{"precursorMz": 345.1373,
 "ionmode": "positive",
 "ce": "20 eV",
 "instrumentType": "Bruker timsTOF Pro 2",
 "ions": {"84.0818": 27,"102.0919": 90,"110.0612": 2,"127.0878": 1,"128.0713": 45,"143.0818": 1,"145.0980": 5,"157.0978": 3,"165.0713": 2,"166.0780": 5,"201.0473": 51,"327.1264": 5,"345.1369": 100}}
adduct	[M+H]+
neutral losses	H2O (water) to 327.1264
formula	C19H21ClN2O2
rdbe	10
groups	alcohol; urea; benzene ring; piperidine; aryl chloride
smiles	O=C(NCc1ccccc1-c1ccc(Cl)cc1)N1CCC(O)CC1
